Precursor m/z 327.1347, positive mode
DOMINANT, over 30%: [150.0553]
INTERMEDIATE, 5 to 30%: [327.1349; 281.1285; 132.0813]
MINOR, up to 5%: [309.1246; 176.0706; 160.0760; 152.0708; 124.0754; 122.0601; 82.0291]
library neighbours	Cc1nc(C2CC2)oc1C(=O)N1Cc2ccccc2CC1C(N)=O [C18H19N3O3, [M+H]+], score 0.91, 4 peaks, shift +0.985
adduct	[M+H]+
neutral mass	326.1267
candidate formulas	C18H18N2O4 (+2.4 ppm), C12H19N6O3P (+5.5 ppm), C8H20Cl2N10 (+7.6 ppm), C7H19F4N6O2P (+9.5 ppm); 56 CHNOPSFCl formulas within 10 ppm
formula	C18H18N2O4
fragments	281.1285 C17H17N2O2+, 150.0553 C8H8NO2+, 132.0813 C9H10N+, 122.0601 C7H8NO+
rdbe	11
smiles	C1(c2onc(C)c2C(=O)N2Cc3ccccc3C(C(=O)O)C2)CC1
instrument	Bruker timsTOF Pro 2
collision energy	20 eV
ccs	173.9
